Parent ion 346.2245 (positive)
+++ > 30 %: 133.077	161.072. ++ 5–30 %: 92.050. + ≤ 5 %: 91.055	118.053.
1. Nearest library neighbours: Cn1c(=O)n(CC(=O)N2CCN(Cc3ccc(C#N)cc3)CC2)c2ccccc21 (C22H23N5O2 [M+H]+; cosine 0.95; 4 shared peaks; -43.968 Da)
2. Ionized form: [M+H]+
3. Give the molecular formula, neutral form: C18H27N5O2
4. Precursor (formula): C18H28N5O2+
5. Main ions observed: 161.072 C9H9N2O+, 133.077 C8H9N2+, 92.050 C6H6N+
6. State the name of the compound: 2-(3-methyl-2-oxo-2,3-dihydro-1H-1,3-benzodiazol-1-yl)-N-[3-(4-methylpiperazin-1-yl)propyl]acetamide
7. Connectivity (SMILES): CN1CCN(CCCNC(=O)Cn2c(=O)n(C)c3ccccc32)CC1
8. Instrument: Bruker timsTOF Pro 2
9. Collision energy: 60 eV
10. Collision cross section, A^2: 181.2
